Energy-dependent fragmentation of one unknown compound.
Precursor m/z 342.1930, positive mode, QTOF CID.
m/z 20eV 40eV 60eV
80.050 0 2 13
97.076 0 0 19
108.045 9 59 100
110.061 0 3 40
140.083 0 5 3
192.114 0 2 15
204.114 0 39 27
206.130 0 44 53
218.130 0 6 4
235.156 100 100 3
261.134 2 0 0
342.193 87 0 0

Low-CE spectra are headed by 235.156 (C12H19N4O+); high-CE spectra are headed by 108.045 (C6H6NO+).
Adduct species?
[M+H]+
Determine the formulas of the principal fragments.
235.156 C12H19N4O+; 206.130 C11H16N3O+; 204.114 C11H14N3O+; 192.114 C10H14N3O+; 110.061 C6H8NO+; 108.045 C6H6NO+; 97.076 C5H9N2+; 80.050 C5H6N+
Best-fit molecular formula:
C18H23N5O2
In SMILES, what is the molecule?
Cc1c[nH]cc1C(=O)N1CCC(c2cc(O)nc(N3CCCC3)n2)C1
Identified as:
6-[1-(4-methyl-1H-pyrrole-3-carbonyl)pyrrolidin-3-yl]-2-(pyrrolidin-1-yl)pyrimidin-4-ol
